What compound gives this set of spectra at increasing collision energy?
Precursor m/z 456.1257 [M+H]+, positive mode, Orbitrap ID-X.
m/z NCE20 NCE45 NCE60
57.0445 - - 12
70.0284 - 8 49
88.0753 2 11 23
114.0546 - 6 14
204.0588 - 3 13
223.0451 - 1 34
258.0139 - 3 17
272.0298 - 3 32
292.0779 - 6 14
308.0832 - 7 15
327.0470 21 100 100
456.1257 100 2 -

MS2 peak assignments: 272.0298 C15H11ClNS+, 258.0139 C14H9ClNS+, 223.0451 C14H9NS+, 204.0588 C10H10N3S+, 114.0546 C5H8NO2+, 88.0753 C4H10NO+, 70.0284 C3H4NO+. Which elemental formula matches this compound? C22H22ClN5O2S. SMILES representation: Cc1nnc2n1-c1sc(CCC(=O)N3CCOCC3)cc1C(c1ccccc1Cl)=NC2. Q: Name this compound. Apafant.
